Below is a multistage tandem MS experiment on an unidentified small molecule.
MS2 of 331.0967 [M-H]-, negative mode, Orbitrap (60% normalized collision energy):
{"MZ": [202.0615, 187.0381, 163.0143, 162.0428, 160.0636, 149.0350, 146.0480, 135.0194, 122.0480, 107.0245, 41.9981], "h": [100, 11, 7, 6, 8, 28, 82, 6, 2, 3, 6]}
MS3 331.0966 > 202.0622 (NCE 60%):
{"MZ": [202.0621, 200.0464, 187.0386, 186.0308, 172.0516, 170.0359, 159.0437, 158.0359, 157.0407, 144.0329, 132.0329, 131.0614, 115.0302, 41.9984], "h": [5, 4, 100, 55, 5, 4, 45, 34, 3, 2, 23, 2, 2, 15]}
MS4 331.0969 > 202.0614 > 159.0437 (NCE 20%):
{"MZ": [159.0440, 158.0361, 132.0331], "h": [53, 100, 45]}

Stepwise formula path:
C16H16ClN4O2- -(C6H8ClN)-> C10H8N3O2- -(C2H3O)-> C8H5N3O-
- Empirical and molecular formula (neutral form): C16H17ClN4O2
- Molecule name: N-[(4-chloro-1-methyl-1H-pyrrol-2-yl)methyl]-N,3-dimethyl-2-oxo-2,3-dihydro-1H-1,3-benzodiazole-5-carboxamide
- Enter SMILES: CN(Cc1cc(Cl)cn1C)C(=O)c1ccc2[nH]c(=O)n(C)c2c1
